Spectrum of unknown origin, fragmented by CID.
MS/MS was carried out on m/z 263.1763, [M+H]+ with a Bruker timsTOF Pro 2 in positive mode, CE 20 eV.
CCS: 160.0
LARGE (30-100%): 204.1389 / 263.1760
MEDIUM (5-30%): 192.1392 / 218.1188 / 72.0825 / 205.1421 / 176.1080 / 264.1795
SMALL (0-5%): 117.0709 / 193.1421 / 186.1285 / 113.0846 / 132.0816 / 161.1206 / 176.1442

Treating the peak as [M+H]+ leaves a neutral of 263.1763 - 1.0073 = 262.1690 Da.
Within 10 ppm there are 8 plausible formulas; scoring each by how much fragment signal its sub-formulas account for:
C12H23FN2O3 -0.9 ppm, 68%
C15H22N2O2 +3.4 ppm, 91%
C10H23ClN6 +6.7 ppm, 86%
C8H19FN8O +9.3 ppm, 91%
Rather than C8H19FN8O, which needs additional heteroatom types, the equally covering C15H22N2O2 is selected (+3.4 ppm, RDBE 6).
Given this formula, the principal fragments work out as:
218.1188 C13H16NO2+, loss of dimethylamine or ethylamine (C2H7N)
204.1389 C13H18NO+, loss of C2H5NO
192.1392 C12H18NO+, loss of C3H5NO
176.1080 C11H14NO+, loss of morpholine (C4H9NO)
117.0709 C9H9+, loss of C6H14N2O2
72.0825 C4H10N+, loss of C11H13NO2
Substructure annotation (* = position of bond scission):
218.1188 *CCOC(CNC(C)=O)C(*)c1ccccc1
204.1389 *CC1OCCN(CC)C1c1ccccc1
192.1392 *C1OCCN(CC)C1c1ccccc1
72.0825 *CCN(*)CC
The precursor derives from N-{[(2S,3S)-4-ethyl-3-phenylmorpholin-2-yl]methyl}acetamide (C15H22N2O2), SMILES CCN1CCOC(CNC(C)=O)C1c1ccccc1.
